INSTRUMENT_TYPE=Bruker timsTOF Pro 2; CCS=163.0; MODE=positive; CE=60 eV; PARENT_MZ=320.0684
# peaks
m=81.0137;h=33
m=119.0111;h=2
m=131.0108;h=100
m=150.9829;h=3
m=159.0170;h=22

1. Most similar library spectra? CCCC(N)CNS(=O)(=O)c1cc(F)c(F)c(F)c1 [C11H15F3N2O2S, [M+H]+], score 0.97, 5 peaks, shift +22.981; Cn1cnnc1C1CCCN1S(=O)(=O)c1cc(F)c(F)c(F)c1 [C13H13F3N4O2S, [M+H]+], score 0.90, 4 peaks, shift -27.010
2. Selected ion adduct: [M+H]+
3. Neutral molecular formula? C12H12F3N3O2S
4. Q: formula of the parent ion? C12H13F3N3O2S+
5. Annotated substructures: sulfonamide; benzene ring; pyrazole; aryl fluoride
6. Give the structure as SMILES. CN(CCn1cccn1)S(=O)(=O)c1cc(F)c(F)c(F)c1
7. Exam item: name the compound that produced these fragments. 3,4,5-trifluoro-N-methyl-N-[2-(1H-pyrazol-1-yl)ethyl]benzene-1-sulfonamide
